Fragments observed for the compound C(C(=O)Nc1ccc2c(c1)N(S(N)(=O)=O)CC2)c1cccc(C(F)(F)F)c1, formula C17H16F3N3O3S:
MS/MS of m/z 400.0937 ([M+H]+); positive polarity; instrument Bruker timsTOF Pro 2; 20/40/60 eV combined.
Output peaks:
major (over 30%): 319.106 / 133.076 / 106.065 / 159.042 / 400.095 | moderate (5 to 30%): 299.099 / 116.050 / 292.095 / 134.072 / 167.031 / 132.068 / 79.054 / 117.057 / 124.056 | minor (up to 5%): 301.096 / 77.038 / 131.061 / 141.051 / 109.045 / 249.076
